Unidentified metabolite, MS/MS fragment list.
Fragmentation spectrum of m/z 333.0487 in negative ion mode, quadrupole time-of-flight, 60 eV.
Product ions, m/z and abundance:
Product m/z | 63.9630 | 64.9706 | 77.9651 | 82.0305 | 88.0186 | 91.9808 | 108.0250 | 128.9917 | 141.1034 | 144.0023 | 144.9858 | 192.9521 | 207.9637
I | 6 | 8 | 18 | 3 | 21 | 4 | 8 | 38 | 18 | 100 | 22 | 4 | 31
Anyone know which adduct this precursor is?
[M-H]-
What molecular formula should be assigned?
C13H16ClFN2O3S
Report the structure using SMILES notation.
CN1CCC(CNS(=O)(=O)c2cc(F)cc(Cl)c2)CC1=O
